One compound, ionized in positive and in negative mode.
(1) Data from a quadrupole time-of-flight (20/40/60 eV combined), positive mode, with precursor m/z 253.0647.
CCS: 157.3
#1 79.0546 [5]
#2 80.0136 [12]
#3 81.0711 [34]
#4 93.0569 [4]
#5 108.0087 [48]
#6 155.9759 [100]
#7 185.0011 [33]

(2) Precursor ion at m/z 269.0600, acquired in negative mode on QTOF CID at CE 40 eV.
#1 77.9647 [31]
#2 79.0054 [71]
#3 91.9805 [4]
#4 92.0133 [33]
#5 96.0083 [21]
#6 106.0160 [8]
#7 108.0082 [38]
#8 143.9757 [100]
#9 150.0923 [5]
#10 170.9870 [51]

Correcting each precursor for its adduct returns 270.0680 from 253.0647 as [M+H-H2O]+; 270.0673 from 269.0600 as [M-H]-.
1. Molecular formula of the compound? C11H14N2O4S
2. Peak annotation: from the [M-H]- precursor, 170.9870 C5H3N2O3S-; 143.9757 C4H2NO3S-; 92.0133 C5H2NO-; 91.9805 CH2NO2S-; 77.9647 NO2S-
3. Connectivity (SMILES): O=S(=O)(NCC1(O)CCCC1)c1ccc(C#N)o1
